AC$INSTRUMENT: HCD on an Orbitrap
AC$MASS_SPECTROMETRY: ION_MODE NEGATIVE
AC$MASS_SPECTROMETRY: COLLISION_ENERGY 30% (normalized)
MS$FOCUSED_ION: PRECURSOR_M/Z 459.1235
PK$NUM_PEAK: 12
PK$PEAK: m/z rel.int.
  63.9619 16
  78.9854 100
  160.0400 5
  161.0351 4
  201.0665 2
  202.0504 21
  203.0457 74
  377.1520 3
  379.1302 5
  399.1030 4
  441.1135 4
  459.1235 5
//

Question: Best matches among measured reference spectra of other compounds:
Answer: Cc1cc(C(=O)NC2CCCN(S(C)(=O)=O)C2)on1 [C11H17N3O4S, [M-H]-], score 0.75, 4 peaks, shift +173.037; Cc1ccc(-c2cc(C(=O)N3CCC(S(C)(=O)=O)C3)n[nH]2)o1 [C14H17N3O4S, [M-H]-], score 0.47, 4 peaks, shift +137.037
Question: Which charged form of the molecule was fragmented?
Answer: [M-H]-
Question: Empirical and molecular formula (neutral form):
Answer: C22H24N2O7S
Question: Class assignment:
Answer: Isoindolines
Question: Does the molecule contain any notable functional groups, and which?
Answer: amide; imide; sulfone; methoxy; benzene ring
Question: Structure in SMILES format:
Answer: CCOc1cc(C(CS(C)(=O)=O)N2C(=O)c3cccc(NC(C)=O)c3C2=O)ccc1OC
Question: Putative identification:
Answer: Apremilast
